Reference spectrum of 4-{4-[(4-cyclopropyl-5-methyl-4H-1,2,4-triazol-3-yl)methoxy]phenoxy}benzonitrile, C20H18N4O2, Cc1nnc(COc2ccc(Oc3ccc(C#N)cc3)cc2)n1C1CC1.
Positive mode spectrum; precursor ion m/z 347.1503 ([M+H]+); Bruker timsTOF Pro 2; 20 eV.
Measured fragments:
dominant, above 30% of base peak | 137.0954, 347.1504
intermediate, 5-30% | 122.0721, 136.0877
minor, below 5% | 229.1212
